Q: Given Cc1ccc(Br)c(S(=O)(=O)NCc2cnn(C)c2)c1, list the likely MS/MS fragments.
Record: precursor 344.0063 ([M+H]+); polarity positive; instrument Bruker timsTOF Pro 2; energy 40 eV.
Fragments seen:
83.061:19[C4H7N2+] 90.047:6[C7H6+] 95.061:100[C5H7N2+] 96.056:8[C4H6N3+] 110.072:15[C5H8N3+] 168.965:25[C7H6Br+] 196.972:5
CCS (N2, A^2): 174.4
